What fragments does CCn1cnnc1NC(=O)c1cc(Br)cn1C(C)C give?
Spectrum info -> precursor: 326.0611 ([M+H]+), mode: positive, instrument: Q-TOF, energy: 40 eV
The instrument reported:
above 30% of base peak: 171.940, 213.987
5-30%: 111.031, 139.062, 143.945
CCS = 171.4
